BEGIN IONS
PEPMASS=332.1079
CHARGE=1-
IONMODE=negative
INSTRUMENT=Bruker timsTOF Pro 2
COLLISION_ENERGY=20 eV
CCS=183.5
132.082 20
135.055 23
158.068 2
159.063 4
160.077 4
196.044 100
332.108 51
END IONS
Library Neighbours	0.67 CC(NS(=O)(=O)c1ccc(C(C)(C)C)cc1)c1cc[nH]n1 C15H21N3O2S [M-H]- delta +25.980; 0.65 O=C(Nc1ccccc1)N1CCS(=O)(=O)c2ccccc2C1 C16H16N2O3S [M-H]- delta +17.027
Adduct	[M-H]-
Formula	C16H19N3O3S
Smiles	Cc1n[nH]c(C)c1CC(=O)N(C)C1CS(=O)(=O)c2ccccc21
